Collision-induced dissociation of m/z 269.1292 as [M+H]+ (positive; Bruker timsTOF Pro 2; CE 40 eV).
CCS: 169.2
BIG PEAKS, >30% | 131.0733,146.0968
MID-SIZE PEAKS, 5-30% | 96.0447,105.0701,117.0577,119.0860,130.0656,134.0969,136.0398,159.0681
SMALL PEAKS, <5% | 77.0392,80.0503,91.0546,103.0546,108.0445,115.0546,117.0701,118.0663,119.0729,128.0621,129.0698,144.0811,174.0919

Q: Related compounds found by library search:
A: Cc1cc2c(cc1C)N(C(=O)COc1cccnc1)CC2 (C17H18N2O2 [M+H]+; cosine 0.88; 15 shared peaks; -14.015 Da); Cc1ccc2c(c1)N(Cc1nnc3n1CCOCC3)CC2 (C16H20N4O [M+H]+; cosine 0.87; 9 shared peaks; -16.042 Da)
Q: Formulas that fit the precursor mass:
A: C13H17FN2O3 (-1.5 ppm), C7H18FN6O2P (+2.4 ppm), C16H16N2O2 (+2.8 ppm); 19 CHNOPSFCl formulas within 10 ppm
Q: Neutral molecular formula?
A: C16H16N2O2
Q: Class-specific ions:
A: 91.0546 = benzyl/tropylium
Q: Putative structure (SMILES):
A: Cc1ccc2c(c1)CCN2C(=O)COc1cccnc1
